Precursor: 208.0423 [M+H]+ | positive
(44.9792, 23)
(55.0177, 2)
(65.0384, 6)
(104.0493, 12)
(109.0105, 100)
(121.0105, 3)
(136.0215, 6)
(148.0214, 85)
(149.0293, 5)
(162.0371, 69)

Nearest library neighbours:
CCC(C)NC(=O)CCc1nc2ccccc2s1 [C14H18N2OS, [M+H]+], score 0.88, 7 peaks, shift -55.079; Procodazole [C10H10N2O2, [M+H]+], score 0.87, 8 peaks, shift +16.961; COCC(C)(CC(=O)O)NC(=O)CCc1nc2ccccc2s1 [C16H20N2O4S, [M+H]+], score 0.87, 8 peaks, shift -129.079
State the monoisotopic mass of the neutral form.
207.0354
Possible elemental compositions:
C10H9NO2S (-1.8 ppm), C4H8F3NO5 (-2.1 ppm), C8H3F2N5 (-3.0 ppm), C7H7F2NO4 (+3.4 ppm); 6 CHNOPSFCl formulas within 5 ppm
Chemical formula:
C10H9NO2S
Notes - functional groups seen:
carboxylic acid; benzene ring; thiazole
Can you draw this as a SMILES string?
C(Cc1nc2ccccc2s1)C(=O)O
Structure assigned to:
3-(1,3-benzothiazol-2-yl)propanoic acid
Which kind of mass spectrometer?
Orbitrap ID-X
Energy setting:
NCE 60%
